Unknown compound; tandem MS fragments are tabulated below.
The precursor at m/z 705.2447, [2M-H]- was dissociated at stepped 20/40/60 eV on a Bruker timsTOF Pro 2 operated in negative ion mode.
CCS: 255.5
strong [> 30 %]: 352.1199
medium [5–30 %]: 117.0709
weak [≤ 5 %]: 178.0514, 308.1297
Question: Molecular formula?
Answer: C20H19NO5
Question: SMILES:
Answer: O=C(O)C1CN(C(=O)c2cccc3c2OCCO3)CC1c1ccccc1
Question: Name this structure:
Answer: rac-(3R,4R)-1-(2,3-dihydro-1,4-benzodioxine-5-carbonyl)-4-phenylpyrrolidine-3-carboxylic acid
